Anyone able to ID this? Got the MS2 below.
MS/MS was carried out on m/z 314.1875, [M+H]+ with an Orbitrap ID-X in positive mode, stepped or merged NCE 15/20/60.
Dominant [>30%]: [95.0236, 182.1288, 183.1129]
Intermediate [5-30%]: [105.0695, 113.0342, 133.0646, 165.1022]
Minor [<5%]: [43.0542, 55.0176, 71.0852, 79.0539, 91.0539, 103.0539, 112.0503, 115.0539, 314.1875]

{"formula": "C18H23N3O2", "groups": "amide, alcohol, benzene ring, pyrazole", "smiles": "CCC(CC)n1ccc(C(=O)NC2c3ccccc3CC2O)n1", "name": "N-[(1S,2R)-2-hydroxy-2,3-dihydro-1H-inden-1-yl]-1-(pentan-3-yl)-1H-pyrazole-3-carboxamide"}
